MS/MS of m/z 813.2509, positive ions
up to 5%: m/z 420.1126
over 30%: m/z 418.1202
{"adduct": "[2M+Na]+", "neutral_mass": "395.1304", "formula": "C21H21N3O3S", "instrument": "Bruker timsTOF Pro 2", "collision_energy": "60 eV", "ccs": "277.4"}
